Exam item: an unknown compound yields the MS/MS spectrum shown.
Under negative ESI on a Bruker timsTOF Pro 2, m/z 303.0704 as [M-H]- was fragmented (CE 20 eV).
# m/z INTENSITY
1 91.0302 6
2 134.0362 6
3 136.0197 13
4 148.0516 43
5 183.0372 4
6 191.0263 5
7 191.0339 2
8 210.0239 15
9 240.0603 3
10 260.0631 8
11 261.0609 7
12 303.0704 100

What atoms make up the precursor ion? C14H9F2N4O2-. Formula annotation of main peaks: 148.0516 C7H6N3O-, 134.0362 C6H4N3O-. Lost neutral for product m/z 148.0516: C7H3F2NO. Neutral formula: C14H10F2N4O2. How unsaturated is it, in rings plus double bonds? 11. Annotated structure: O=C(Cn1nc2ccccn2c1=O)Nc1cc(F)ccc1F.
